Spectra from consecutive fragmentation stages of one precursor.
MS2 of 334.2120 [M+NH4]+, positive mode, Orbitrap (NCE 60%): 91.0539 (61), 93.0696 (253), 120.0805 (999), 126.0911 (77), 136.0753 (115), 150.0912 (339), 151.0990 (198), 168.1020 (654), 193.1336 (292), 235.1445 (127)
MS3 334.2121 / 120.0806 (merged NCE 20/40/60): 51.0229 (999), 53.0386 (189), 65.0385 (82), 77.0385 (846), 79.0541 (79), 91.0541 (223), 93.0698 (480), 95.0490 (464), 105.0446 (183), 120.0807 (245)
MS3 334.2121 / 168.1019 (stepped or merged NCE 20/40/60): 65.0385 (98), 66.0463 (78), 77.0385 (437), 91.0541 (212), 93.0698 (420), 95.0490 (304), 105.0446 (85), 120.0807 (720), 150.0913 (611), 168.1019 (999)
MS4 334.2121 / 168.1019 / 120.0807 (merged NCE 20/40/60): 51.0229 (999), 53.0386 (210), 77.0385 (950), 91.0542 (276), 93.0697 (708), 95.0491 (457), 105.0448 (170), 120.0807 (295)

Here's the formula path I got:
C18H28N3O3+, minus C10H18N2O3 gives C8H10N+
1. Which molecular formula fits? C18H24N2O3
2. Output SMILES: C1(N2CCc3cc(OC)c(OC)cc3C2)CCN(C2CC2)C1=O
